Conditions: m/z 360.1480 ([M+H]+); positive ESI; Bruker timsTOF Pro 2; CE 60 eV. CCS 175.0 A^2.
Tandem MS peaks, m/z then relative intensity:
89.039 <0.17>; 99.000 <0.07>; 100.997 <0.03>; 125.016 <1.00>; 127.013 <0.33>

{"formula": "C19H22ClN3O2", "smiles": "CCn1nc(C(=O)N(Cc2ccccc2Cl)C2CCCC2)ccc1=O"}
